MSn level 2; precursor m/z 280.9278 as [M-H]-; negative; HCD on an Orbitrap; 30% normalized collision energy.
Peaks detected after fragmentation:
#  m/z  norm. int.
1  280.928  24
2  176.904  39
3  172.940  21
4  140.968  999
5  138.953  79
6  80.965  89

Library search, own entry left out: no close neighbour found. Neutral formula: C4H10O6S4. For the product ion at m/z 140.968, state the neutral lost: C2H4O3S2. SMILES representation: OS(=O)(=O)CCSSCCS(=O)(=O)O.
